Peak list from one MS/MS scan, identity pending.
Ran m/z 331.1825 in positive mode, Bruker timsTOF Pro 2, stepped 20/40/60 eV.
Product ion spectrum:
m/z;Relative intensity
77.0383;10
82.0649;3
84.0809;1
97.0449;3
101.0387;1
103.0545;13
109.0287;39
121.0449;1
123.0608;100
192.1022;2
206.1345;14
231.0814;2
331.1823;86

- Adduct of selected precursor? [M+H]+
- Uncharged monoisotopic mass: 330.1744
- Precursor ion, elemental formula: C19H24FN2O2+
- Telltale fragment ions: 77.0383 = phenyl
- Anyone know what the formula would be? C19H23FN2O2
- Which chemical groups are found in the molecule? amide; tertiary amine; benzene ring; piperidine; furan; aryl fluoride
- 2D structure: N(C(=O)c1ccoc1C)C1CCN(Cc2cc(F)ccc2C)CC1
